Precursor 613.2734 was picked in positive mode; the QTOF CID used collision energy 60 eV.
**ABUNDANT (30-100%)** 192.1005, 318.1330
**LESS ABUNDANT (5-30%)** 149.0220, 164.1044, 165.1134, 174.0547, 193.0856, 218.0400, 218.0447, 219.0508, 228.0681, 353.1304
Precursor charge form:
[2M+Na]+
Mass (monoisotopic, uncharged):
295.1420
Top-ranked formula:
C15H21NO5
Annotated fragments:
218.0447 C11H8NO4+; 193.0856 C11H13O3+; 192.1005 C9H15NNaO2+; 164.1044 C8H15NNaO+; 149.0220 C6H6NaO3+
Candidate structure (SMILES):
CCOC1CC(NC(=O)c2coc(C)c2)(C(=O)O)C1(C)C
Proposed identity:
3-ethoxy-2,2-dimethyl-1-(5-methylfuran-3-amido)cyclobutane-1-carboxylic acid
